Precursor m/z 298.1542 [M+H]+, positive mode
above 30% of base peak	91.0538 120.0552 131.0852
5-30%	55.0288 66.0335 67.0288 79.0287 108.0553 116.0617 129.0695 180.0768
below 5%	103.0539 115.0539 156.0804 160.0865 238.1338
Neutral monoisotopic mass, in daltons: 297.1477
Formulas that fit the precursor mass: C17H19N3O2 (-2.7 ppm), C10H24FN5S2 (+4.1 ppm), C11H24ClN3O4 (+4.7 ppm); 10 CHNOPSFCl formulas within 5 ppm
Which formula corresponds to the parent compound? C17H19N3O2
Proposed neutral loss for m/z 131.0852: C7H9N3O2
Notable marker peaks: 91.0538 = benzyl/tropylium
Structure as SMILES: c1ccccc1C1CCN(c2nc(C)cc(C(=O)OC)n2)C1
Instrument: Orbitrap ID-X
Collision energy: 60% (normalized)
